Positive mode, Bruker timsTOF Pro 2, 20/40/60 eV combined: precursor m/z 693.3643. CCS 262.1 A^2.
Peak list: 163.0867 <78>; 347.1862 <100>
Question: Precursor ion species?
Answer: [2M+H]+
Question: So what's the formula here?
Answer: C21H22N4O
Question: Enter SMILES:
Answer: Cn1nc(C(=O)Nc2ccccc2Cc2cccnc2)c2c1CCCC2
